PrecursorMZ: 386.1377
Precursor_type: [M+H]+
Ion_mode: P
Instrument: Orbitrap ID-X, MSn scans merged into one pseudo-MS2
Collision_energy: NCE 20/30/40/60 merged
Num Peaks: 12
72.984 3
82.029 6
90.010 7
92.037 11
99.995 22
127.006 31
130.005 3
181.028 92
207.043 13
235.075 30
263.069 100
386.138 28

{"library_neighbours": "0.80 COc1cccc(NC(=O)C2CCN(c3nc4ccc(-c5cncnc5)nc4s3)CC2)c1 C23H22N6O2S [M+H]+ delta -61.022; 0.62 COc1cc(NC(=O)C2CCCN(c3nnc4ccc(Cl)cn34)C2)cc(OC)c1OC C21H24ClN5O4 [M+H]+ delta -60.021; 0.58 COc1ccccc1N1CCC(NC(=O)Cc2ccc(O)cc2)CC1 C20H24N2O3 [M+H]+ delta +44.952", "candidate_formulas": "C11H21ClF5N5O2 (+0.1 ppm), C19H20ClN5O2 (-0.3 ppm), C19H28ClNOS2 (+0.9 ppm), C9H17F6N7O3 (+1.9 ppm), C12H16F5N7O2 (+4.8 ppm); 56 CHNOPSFCl formulas within 5 ppm", "formula": "C19H20ClN5O2", "fragments": "263.069 C12H12ClN4O+; 235.075 C11H12ClN4+; 181.028 C7H6ClN4+", "groups": "amide, methoxy, benzene ring, pyridine, piperidine, aryl chloride", "smiles": "COc1cccc(NC(=O)C2CCN(c3nnc4c(Cl)cccn34)CC2)c1", "name": "1-{8-CHLORO-[1,2,4]TRIAZOLO[4,3-A]PYRIDIN-3-YL}-N-(3-METHOXYPHENYL)PIPERIDINE-4-CARBOXAMIDE"}
